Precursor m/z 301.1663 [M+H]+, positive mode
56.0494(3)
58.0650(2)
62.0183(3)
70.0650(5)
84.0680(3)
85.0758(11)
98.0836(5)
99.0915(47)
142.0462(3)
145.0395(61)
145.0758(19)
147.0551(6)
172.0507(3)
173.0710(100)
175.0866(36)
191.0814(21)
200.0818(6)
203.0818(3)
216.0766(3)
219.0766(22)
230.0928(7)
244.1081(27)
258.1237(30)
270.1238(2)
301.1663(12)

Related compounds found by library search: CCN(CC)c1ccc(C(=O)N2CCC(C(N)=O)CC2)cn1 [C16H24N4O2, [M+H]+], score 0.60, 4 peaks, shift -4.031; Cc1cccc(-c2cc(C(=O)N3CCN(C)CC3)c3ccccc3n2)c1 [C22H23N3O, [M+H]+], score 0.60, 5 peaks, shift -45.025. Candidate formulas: C16H20N4O2 (+1.3 ppm), C12H25FO7 (+2.0 ppm), C16H28OS2 (+2.9 ppm), C8H24N6O4S (+3.5 ppm), C15H25ClN2O2 (-4.8 ppm); 13 CHNOPSFCl formulas within 5 ppm. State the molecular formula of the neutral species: C16H20N4O2. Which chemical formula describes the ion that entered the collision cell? C16H21N4O2+. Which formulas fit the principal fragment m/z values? 173.0710 C10H9N2O+; 145.0395 C8H5N2O+; 99.0915 C5H11N2+. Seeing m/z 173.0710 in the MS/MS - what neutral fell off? C6H12N2O. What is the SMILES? CCn1c(=O)c(C(=O)N2CCN(C)CC2)nc2ccccc21. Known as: 1-ETHYL-3-(4-METHYLPIPERAZINE-1-CARBONYL)-1,2-DIHYDROQUINOXALIN-2-ONE. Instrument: Orbitrap ID-X. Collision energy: NCE 45%.
